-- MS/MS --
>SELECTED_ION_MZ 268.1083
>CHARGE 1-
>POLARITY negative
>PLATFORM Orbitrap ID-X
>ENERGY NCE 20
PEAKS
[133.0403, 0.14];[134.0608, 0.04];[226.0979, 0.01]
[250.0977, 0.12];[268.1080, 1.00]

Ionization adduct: [M-H]-
Deduce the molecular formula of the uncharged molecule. C15H15N3O2
Which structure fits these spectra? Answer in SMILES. CC(=O)Nc1ccc(C(=O)Nc2ccccc2N)cc1
What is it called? Tacedinaline
